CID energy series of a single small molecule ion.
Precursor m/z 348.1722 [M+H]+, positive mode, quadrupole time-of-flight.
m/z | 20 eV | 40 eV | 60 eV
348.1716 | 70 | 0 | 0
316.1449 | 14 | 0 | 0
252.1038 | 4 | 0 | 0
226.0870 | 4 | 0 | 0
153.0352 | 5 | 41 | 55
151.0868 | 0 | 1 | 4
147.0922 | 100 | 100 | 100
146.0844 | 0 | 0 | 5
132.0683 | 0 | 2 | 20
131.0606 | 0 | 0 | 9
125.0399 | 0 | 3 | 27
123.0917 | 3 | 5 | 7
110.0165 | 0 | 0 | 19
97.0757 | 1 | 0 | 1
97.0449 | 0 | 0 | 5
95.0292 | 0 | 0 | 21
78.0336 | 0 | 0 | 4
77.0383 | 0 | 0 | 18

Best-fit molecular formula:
C18H22FN3O3
Canonical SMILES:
COc1cccc(C(=O)N2CC(OC)CC2c2nc(C)c(C)[nH]2)c1F
